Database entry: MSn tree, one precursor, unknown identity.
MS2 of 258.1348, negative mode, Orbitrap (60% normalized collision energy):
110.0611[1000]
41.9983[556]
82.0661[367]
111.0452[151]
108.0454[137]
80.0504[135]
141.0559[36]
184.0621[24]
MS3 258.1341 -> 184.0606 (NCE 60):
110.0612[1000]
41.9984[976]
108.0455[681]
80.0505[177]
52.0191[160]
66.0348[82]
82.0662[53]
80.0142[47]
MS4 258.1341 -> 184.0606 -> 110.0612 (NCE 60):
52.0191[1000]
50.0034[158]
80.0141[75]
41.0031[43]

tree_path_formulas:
C12H20NO5- -(C4H10O)-> C8H10NO4- -(C2H2O3)-> C6H8NO-
Anyone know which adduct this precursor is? [M-H]-. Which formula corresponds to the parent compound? C12H21NO5. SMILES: C1COCCC1C(NC(=O)OC(C)(C)C)C(=O)O.
